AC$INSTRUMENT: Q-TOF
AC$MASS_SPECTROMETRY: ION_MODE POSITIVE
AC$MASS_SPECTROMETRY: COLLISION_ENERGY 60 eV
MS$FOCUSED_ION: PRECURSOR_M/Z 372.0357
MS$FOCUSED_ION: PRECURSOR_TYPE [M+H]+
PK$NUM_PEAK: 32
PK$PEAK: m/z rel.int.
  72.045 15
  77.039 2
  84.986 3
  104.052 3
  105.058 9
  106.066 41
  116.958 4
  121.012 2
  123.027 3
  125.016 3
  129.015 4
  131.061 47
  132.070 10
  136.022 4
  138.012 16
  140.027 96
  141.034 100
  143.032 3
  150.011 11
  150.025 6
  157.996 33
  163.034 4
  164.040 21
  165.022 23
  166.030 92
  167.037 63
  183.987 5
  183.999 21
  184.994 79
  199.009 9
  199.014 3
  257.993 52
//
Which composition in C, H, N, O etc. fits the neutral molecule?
C13H14ClN5O2S2
Report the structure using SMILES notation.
Cc1ccc(Nc2nnc(SCCC(=O)NC(N)=O)s2)cc1Cl
